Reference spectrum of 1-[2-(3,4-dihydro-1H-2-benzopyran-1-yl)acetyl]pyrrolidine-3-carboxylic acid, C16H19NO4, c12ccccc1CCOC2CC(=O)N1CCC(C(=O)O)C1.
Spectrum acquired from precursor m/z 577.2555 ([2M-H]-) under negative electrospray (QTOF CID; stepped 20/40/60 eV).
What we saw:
# up to 5%
214.124
# 5 to 30%
114.057
# over 30%
288.124
